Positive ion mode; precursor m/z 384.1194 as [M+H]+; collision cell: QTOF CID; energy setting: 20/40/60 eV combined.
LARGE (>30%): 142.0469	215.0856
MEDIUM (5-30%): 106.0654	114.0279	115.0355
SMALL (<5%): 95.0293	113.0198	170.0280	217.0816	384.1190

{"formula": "C17H19F2N3O3S", "groups": "amide, aniline nitrogen, sulfonamide, benzene ring, aryl fluoride", "smiles": "N(C)(C)S(=O)(=O)c1cc(NC(=O)CNc2cc(F)cc(F)c2)ccc1C"}
